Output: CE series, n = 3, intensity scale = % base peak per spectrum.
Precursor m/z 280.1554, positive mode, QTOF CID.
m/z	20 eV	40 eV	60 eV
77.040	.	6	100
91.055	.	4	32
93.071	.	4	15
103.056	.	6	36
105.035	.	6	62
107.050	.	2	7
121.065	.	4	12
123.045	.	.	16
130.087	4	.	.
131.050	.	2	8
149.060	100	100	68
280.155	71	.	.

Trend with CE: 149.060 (C9H9O2+) dominant early, 77.040 (C6H5+) dominant late.
Fragmented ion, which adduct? [M+H]+
Identify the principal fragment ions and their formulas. 149.060 C9H9O2+, 123.045 C7H7O2+, 121.065 C8H9O+, 105.035 C7H5O+, 103.056 C8H7+, 93.071 C7H9+, 91.055 C7H7+, 77.040 C6H5+
From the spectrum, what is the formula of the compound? C15H21NO4
What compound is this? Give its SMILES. COC1CC(CO)N(Cc2cccc3c2OCCO3)C1
